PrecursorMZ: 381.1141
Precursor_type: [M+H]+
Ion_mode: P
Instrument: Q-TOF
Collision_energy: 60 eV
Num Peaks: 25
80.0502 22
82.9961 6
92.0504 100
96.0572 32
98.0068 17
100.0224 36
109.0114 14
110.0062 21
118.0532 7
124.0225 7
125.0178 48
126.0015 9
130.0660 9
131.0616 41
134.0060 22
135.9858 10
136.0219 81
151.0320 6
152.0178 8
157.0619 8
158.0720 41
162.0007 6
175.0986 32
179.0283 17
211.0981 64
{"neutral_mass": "380.1055", "formula": "C18H16N6O2S", "groups": "amide, pyridine, thiophene, pyrazole", "smiles": "O=C(CCc1nc(-c2ccsc2)no1)Nc1ccn(Cc2ccncc2)n1"}
